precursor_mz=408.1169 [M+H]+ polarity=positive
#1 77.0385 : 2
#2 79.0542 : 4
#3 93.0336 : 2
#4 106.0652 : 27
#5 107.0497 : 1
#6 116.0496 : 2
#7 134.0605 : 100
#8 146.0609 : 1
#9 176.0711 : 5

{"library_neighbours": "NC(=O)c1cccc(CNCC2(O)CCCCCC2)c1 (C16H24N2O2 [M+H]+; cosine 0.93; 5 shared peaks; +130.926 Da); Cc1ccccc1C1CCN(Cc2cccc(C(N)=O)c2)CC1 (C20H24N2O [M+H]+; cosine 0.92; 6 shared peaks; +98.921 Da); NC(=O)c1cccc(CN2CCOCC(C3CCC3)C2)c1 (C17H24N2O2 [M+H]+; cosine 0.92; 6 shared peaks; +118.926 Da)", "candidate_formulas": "C19H16F3N3O4 (+0.8 ppm), C25H17N3OS (+1.0 ppm), C20H12F3N7 (-2.5 ppm); 176 CHNOPSFCl formulas within 10 ppm", "formula": "C19H16F3N3O4", "fragments": "176.0711 C10H10NO2+, 134.0605 C8H8NO+, 106.0652 C7H8N+", "groups": "amide, benzene ring, aryl fluoride", "smiles": "CC(=O)N1CC(C(=O)NCC(=O)Nc2ccc(F)c(F)c2F)Oc2ccccc21", "name": "2-[(4-acetyl-3,4-dihydro-2H-1,4-benzoxazin-2-yl)formamido]-N-(2,3,4-trifluorophenyl)acetamide", "instrument": "Bruker timsTOF Pro 2", "collision_energy": "60 eV", "ccs": "182.9"}
